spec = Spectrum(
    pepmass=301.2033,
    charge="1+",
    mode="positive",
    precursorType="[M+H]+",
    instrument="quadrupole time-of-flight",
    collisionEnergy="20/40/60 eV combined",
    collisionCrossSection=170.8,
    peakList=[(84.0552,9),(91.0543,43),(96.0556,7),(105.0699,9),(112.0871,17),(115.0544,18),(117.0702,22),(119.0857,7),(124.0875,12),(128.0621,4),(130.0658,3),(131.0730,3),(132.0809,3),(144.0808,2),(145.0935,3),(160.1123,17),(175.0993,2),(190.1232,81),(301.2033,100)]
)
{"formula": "C17H24N4O", "smiles": "CCn1nnc(C)c1CN1CCOC(C)(c2ccccc2)C1"}
